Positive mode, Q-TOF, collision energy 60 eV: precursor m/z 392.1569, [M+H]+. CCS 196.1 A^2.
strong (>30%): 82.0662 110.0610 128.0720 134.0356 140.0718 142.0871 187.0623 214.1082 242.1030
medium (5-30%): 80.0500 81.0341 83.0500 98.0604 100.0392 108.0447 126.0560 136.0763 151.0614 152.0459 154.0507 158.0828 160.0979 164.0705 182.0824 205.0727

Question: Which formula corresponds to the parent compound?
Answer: C17H21N5O6
Question: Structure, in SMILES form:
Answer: COC(=O)C1CC(O)CN(C(=O)CCC(=O)Nc2ccc3[nH]c(=O)[nH]c3n2)C1
Question: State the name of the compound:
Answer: methyl 5-hydroxy-1-[3-({2-oxo-1H,2H,3H-imidazo[4,5-b]pyridin-5-yl}carbamoyl)propanoyl]piperidine-3-carboxylate
